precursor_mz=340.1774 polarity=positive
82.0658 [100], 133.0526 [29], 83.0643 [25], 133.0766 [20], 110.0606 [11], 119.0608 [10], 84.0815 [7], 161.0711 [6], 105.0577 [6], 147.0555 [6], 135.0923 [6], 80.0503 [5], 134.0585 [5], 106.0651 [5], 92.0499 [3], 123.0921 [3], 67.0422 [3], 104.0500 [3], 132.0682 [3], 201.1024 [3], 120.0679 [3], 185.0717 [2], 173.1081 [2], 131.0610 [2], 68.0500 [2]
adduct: [M+H]+
formula: C18H21N5O2
fragments: 161.0711 C9H9N2O+; 133.0766 C8H9N2+; 133.0526 C6H5N4+; 119.0608 C7H7N2+; 110.0606 C6H8NO+; 105.0577 C7H7N+; 84.0815 C5H10N+; 82.0658 C5H8N+
groups: amide, lactam, tertiary amine, benzene ring, pyrrolidine, imidazole
smiles: Cn1ccnc1C1CCCN1CC(=O)N1CC(=O)Nc2ccccc21
instrument: Bruker timsTOF Pro 2
collision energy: 60 eV
ccs: 180.3
